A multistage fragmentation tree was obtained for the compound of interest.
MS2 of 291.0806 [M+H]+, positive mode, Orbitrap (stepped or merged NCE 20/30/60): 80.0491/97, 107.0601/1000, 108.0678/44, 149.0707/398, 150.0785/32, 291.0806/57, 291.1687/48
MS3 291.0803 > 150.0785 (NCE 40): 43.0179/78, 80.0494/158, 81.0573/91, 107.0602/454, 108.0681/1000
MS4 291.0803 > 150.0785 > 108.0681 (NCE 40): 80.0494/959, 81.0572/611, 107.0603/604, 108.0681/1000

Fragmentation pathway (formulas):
C14H15N2O3S+ -(C6H5O2S)-> C8H10N2O+ -(C2H2O)-> C6H8N2+
Question: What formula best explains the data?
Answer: C14H14N2O3S
Question: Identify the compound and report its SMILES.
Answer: CC(=O)Nc1ccc(NS(=O)(=O)c2ccccc2)cc1
